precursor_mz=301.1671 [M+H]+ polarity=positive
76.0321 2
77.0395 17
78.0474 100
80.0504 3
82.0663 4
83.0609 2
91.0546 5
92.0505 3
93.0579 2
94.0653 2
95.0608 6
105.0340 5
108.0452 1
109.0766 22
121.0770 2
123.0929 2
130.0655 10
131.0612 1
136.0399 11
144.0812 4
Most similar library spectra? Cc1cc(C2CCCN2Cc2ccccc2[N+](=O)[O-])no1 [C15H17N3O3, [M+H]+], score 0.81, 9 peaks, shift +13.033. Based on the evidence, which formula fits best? C16H20N4O2. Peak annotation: 109.0766 C6H9N2+; 78.0474 C6H6+; 77.0395 C6H5+. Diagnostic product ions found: 91.0546 = benzyl/tropylium; 77.0395 = phenyl. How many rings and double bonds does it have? 9. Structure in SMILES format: Cn1nccc1C1CCN(Cc2ccccc2[N+](=O)[O-])CC1. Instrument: Bruker timsTOF Pro 2. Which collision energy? 60 eV.
